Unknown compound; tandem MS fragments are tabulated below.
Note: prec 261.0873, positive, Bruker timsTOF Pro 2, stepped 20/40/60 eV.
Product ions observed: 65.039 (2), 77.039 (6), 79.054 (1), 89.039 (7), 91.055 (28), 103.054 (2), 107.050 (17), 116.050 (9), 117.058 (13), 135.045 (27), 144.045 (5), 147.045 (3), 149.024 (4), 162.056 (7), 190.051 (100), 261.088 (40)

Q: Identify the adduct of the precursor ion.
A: [M+H]+
Q: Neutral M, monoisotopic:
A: 260.0797
Q: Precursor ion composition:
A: C13H13N2O4+
Q: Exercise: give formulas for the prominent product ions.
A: 190.051 C10H8NO3+, 162.056 C9H8NO2+, 117.058 C8H7N+, 116.050 C8H6N+, 107.050 C7H7O+
Q: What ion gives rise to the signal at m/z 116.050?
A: C8H6N+
Q: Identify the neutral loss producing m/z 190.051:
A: C3H5NO
Q: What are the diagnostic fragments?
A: 77.039 = phenyl
Q: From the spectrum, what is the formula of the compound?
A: C13H12N2O4
Q: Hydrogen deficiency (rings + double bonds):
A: 9
Q: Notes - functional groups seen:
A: ester, amide, benzene ring
Q: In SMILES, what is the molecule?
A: CC(OC(=O)c1ccc(-c2cnco2)cc1)C(N)=O
